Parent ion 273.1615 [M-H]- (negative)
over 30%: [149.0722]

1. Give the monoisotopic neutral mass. 274.1681
2. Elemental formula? C16H22N2O2
3. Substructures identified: amide; benzene ring
4. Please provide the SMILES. Cc1ccc(C(N)=O)cc1NC(=O)C1C(C)(C)C1(C)C
5. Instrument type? Bruker timsTOF Pro 2
6. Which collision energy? 40 eV
7. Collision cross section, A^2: 174.2
